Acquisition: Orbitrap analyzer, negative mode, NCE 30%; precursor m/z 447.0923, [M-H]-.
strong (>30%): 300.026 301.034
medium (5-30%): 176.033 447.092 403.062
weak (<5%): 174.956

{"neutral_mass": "448.1006", "precursor_ion": "C21H19O11-", "fragments": "301.034 C15H9O7-, 300.026 C15H8O7-", "neutral_losses": "C6H10O4 (an anhydro-deoxyhexose) to 301.034", "formula": "C21H20O11", "rdbe": "12", "class": "Flavonoids / Flavonoid glycosides", "np_class": "Shikimates and Phenylpropanoids; Flavonoids; Flavonols", "groups": "phenol, alcohol, glycoside, benzene ring", "smiles": "CC1OC(Oc2c(-c3ccc(O)c(O)c3)oc3cc(O)cc(O)c3c2=O)C(O)C(O)C1O", "name": "quercitrin", "reported_from": "Hypericum perforatum, Malus pumila, among others"}
